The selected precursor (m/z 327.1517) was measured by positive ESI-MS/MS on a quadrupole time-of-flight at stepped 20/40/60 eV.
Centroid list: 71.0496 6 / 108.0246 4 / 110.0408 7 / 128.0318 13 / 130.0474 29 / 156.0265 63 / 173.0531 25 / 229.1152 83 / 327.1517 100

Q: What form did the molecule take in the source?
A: [M+H]+
Q: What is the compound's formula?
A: C16H20F2N2O3
Q: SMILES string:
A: CC(C)CNC(=O)c1cc(F)c(NC(=O)C2CCCO2)c(F)c1
